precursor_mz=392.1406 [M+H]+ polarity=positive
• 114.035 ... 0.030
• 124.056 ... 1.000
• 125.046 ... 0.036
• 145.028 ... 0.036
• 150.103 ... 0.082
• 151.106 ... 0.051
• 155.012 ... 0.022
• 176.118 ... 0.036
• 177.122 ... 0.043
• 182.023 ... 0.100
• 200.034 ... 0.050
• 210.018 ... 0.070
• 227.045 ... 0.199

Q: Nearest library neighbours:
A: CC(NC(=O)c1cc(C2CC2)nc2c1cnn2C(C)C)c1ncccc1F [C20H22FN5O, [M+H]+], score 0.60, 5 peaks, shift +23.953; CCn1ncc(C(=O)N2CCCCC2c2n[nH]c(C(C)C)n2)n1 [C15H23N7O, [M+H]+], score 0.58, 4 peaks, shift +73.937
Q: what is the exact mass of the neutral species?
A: 391.1324
Q: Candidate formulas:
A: C22H18FN3O3 (+0.3 ppm), C13H29NO8S2 (-0.3 ppm), C17H19ClFN7O (+2.5 ppm), C14H25N5O4S2 (-3.8 ppm); 63 CHNOPSFCl formulas within 5 ppm
Q: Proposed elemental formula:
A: C17H19ClFN7O
Q: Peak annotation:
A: 227.045 C7H8ClN6O+, 210.018 C7H5ClN5O+, 182.023 C6H5ClN5+, 145.028 C4H6ClN4+, 124.056 C7H7FN+
Q: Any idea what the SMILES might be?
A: CC(C)Oc1cc(Nc2nc(NC(C)c3ccc(F)cn3)ncc2Cl)[nH]n1
Q: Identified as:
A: AZ-23
Q: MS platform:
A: Orbitrap ID-X
Q: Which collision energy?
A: NCE 60%
